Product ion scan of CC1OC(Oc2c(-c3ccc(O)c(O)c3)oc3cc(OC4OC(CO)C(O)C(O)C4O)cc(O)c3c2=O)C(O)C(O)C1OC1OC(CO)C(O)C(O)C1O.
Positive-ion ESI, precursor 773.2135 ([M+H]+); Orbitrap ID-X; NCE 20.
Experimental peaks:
strong (>30%): 465.102 303.050 129.054 111.044 85.028
medium (5-30%): 177.055 145.049 83.049
